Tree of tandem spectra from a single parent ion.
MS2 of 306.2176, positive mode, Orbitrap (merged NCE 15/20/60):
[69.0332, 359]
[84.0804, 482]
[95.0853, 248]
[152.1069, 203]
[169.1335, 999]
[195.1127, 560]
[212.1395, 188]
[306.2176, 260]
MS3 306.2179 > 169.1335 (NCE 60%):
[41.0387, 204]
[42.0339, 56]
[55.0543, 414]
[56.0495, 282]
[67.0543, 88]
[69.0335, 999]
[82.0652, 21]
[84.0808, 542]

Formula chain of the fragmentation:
C17H28N3O2+ -(C8H11NO)-> C9H17N2O+
Precursor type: [M+H]+
What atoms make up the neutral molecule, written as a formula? C17H27N3O2
Annotation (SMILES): O=C(NCC1=CCCCC1)NC1CCN(C(=O)C2CC2)CC1
